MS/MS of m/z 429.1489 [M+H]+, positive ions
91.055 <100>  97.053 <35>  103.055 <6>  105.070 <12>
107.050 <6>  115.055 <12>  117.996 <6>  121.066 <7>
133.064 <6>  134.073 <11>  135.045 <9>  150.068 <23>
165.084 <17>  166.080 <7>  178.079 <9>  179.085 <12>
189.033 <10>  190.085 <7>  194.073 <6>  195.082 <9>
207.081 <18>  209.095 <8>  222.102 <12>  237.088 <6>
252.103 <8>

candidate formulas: C22H24N2O5S (+2.4 ppm), C14H25F5N2O5S (+2.8 ppm), C20H27ClFN2O3P (-3.6 ppm), C23H17FN6O2 (+4.5 ppm); 229 CHNOPSFCl formulas within 10 ppm
formula: C22H24N2O5S
precursor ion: C22H25N2O5S+
smiles: COc1cc2c(cc1OC)C(c1ccccc1)N(S(=O)(=O)c1c(C)noc1C)CC2
instrument: Bruker timsTOF Pro 2
collision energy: 60 eV
ccs: 197.4
